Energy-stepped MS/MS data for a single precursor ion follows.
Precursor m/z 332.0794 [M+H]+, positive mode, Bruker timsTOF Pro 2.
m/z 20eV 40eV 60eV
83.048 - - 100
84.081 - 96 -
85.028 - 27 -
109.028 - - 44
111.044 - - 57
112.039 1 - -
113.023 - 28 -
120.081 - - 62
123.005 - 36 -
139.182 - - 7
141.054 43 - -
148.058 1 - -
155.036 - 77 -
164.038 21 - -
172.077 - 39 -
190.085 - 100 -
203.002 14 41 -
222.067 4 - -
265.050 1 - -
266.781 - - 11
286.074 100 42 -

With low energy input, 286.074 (C12H16NO5S+) is the prominent product ion; with high energy input, 83.048 (C5H7O+) is.
Formula: C13H17NO7S
Smiles: c1(C)oc(S(=O)(=O)N2CCCCC2C(=O)O)cc1C(=O)OC
